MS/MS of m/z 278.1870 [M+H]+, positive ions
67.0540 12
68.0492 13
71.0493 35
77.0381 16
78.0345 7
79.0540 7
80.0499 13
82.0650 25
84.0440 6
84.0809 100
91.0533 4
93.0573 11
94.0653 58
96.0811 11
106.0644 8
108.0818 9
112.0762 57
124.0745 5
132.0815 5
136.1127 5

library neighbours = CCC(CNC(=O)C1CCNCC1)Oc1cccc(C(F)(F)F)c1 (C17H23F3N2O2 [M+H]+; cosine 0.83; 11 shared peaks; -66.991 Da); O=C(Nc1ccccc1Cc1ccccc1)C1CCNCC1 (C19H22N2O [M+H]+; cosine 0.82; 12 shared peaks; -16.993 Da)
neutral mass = 277.1790
candidate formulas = C12H24FN3O3 (-1.6 ppm), C15H23N3O2 (+2.5 ppm), C13H28NO3P (-3.5 ppm), C14H28ClNO2 (-4.1 ppm), C10H24ClN7 (+5.6 ppm); 8 CHNOPSFCl formulas within 10 ppm
formula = C15H23N3O2
fragments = 94.0653 C6H8N+, 84.0809 C5H10N+, 71.0493 C4H7O+
diagnostic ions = 84.0809 = tetrahydropyridinium (piperidine type)
smiles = C1COC(c2noc(C3CCN(CC4CC4)CC3)n2)C1
instrument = Bruker timsTOF Pro 2
collision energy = 60 eV
ccs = 162.4
